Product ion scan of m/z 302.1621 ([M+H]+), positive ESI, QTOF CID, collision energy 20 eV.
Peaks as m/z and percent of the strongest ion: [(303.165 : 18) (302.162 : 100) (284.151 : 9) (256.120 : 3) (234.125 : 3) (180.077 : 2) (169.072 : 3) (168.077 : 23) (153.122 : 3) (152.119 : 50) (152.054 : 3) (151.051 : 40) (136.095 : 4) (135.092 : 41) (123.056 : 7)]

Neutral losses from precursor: H2O (water) to 284.151
What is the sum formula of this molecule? C15H19N5O2
Annotated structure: Cc1nc(C(=O)N2CCCCC2c2cn[nH]c2)c(=O)[nH]c1C
So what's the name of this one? 5,6-dimethyl-3-[2-(1H-pyrazol-4-yl)piperidine-1-carbonyl]-1,2-dihydropyrazin-2-one
